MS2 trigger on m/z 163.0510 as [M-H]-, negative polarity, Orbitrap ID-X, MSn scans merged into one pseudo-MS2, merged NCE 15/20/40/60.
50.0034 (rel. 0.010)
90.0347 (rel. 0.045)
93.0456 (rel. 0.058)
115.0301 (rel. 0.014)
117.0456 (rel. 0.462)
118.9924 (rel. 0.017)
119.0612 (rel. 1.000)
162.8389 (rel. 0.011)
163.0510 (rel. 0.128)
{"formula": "C8H8N2O2", "fragments": "119.0612 C7H7N2-; 117.0456 C7H5N2-; 93.0456 C5H5N2-; 90.0347 C6H4N-", "smiles": "O=C(O)c1cncnc1C1CC1"}
